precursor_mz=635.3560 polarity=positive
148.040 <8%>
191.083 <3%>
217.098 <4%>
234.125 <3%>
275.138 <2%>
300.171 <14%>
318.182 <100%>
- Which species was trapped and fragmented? [2M+H]+
- Molecular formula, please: C17H23N3O3
- For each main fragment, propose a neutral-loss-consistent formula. 318.182 C17H24N3O3+; 300.171 C17H22N3O2+; 148.040 C8H6NO2+
- Which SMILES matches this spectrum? c1(C(=O)N2CCN(C3CCCC3O)CC2)cccc(C(N)=O)c1
- Instrument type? Bruker timsTOF Pro 2
- Which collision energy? stepped 20/40/60 eV
- Collision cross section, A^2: 252.5
